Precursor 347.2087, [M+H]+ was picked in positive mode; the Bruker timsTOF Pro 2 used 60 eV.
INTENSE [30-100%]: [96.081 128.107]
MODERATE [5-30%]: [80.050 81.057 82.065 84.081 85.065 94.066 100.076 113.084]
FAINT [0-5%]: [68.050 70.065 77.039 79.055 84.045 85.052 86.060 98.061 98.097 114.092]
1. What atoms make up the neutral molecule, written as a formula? C18H26N4O3
2. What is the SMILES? COC1CC(CN(C)CC(=O)N2CC(=O)Nc3ccccc32)N(C)C1
